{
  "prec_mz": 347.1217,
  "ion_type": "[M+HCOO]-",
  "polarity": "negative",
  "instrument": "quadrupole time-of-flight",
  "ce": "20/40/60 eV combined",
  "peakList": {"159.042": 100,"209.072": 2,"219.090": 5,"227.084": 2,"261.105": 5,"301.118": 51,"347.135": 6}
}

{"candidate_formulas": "C11H24ClFN2O2S (+1.3 ppm), C14H17F3N2O2 (-2.4 ppm), C9H20F2N4O3S (+3.6 ppm), C12H19FN4O2S (+7.4 ppm), C10H21F2N2O4P (+9.3 ppm); 38 CHNOPSFCl formulas within 10 ppm", "formula": "C14H17F3N2O2", "fragments": "301.118 C14H16F3N2O2-, 261.105 C14H14FN2O2-, 159.042 C8H6F3-", "neutral_losses": "CH2O2 (formic acid from the adduct) to 301.118", "smiles": "COC1CNCC1NC(=O)Cc1ccccc1C(F)(F)F"}
